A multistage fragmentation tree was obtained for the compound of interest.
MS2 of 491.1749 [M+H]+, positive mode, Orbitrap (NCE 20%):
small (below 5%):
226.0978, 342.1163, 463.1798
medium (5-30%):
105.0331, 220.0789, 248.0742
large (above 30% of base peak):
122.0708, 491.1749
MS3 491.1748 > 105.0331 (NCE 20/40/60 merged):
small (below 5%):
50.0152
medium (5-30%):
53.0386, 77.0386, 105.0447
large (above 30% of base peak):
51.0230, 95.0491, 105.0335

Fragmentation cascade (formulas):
C26H27N4O4S+ -(C19H22N4O3S)-> C7H5O+
Q: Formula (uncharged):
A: C26H26N4O4S
Q: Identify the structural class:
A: Benzoic acids and derivatives
Q: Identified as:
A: Bentiamine
Q: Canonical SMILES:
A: CC(=C(CCOC(=O)c1ccccc1)SC(=O)c1ccccc1)N(C=O)Cc1cnc(C)nc1N
